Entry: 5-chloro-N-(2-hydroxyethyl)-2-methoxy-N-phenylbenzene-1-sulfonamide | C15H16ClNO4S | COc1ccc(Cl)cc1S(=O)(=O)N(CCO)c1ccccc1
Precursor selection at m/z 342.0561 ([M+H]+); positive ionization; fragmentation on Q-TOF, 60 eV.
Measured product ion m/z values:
high [over 30%]: 106.066 [C7H8N+]. mid [5 to 30%]: 77.040 [C6H5+]; 79.055 [C6H7+].
Collision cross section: 166.3
